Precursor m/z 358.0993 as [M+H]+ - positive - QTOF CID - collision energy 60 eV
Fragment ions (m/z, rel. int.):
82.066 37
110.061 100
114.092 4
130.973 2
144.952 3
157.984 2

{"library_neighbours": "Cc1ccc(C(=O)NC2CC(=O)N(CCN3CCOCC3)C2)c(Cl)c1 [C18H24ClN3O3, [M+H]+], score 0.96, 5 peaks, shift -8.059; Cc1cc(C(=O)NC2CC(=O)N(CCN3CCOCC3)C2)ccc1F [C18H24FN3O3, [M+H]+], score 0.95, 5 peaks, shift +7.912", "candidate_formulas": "C15H20ClN3O3S (+1.8 ppm), C13H19F3NO5P (-9.2 ppm), C12H21Cl2F4NO2 (+9.7 ppm); 107 CHNOPSFCl formulas within 10 ppm", "formula": "C15H20ClN3O3S", "rdbe": "7", "smiles": "C1C(NC(=O)c2sccc2Cl)CC(=O)N1CCN1CCOCC1"}
